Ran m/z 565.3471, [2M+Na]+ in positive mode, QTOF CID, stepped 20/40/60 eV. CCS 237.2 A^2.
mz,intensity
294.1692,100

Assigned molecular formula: C14H25NO4.
